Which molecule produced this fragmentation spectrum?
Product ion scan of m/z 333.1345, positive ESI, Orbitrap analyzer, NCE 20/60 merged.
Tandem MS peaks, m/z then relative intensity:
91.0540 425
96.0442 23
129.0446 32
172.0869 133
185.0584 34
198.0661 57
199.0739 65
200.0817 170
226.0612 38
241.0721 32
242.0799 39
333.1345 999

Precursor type [M+H]+; M(neutral) = 333.1345 - 1.0073 = 332.1272 Da.
With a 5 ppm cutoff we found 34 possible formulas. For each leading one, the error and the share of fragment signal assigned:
C19H16N4O2 -0.3 ppm, 100%
C9H14F2N10O2 +0.9 ppm, 100%
C16H17FN4O3 -3.7 ppm, 100%
Equal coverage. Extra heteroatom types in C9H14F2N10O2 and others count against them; C19H16N4O2 stands (-0.3 ppm, RDBE 14).
Identify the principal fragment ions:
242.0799 C12H10N4O2+, loss of C7H7
226.0612 C12H8N3O2+, loss of C7H9N
200.0817 C11H10N3O+, loss of C8H7NO
199.0739 C11H9N3O+, loss of C8H8NO
198.0661 C11H8N3O+, loss of C8H9NO
172.0869 C10H10N3+, loss of C9H7NO2
91.0540 C7H7+, loss of C12H10N4O2; benzyl/tropylium
Which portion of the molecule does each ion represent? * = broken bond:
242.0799 *NC(=O)c1cc2c(=O)n3ccccc3nc2n1C
226.0612 *C(=O)c1cc2c(=O)n3ccccc3nc2n1C
200.0817 *c1cc2c(=O)n3ccccc3nc2n1C
199.0739 *c1cc2c(=O)n3ccccc3nc2n1C
The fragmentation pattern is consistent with Cn1c(C(=O)NCc2ccccc2)cc2c(=O)n3ccccc3nc21, formula C19H16N4O2.
